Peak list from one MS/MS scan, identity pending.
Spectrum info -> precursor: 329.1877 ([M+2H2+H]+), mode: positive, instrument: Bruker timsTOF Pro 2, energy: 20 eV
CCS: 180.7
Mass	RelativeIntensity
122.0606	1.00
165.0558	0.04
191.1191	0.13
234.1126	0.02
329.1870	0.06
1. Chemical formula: C16H24N2O3S
2. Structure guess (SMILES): CCN(C)c1ccccc1NC(=O)CS(=O)(=O)C1CCCC1
